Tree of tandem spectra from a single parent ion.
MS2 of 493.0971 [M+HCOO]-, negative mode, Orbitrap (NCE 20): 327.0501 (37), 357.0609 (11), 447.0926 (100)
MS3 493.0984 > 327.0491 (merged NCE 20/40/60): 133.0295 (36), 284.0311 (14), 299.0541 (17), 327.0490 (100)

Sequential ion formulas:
C22H21O13- -(C5H10O6)-> C17H11O7-
- Give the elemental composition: C21H20O11
- Give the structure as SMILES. o1c(-c2ccc(O)c(O)c2)cc(=O)c2c(O)cc(O)c(C3OC(CO)C(O)C(O)C3O)c12
- Molecule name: Orientin
- Occurrence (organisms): Passiflora incarnata, Vitex polygama and 91 more
